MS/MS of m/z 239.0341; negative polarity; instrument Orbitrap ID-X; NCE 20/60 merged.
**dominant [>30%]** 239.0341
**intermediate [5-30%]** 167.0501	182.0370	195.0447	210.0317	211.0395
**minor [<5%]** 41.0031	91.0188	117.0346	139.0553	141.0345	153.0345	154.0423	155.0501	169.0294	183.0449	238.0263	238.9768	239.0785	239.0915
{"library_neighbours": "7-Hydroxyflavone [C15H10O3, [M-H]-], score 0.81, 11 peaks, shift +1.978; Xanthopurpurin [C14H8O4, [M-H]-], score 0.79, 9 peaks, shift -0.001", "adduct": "[M-H]-", "formula": "C14H8O4", "fragments": "211.0395 C13H7O3-; 210.0317 C13H6O3-; 167.0501 C12H7O-", "class": "Anthraquinones", "name": "2,6-Dihydroxyanthraquinone", "smiles": "O=C1c2ccc(O)cc2C(=O)c2ccc(O)cc21"}
